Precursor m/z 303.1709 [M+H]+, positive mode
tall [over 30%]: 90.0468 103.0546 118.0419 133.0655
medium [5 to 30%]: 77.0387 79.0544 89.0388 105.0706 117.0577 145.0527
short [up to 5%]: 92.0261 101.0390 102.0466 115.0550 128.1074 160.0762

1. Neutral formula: C17H22N2O3
2. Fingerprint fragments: 77.0387 = phenyl
3. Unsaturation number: 8
4. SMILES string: COc1ccc(-c2nc(CN3CCC(CO)CC3)co2)cc1
5. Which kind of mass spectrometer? Bruker timsTOF Pro 2
6. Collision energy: 60 eV
7. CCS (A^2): 176.8
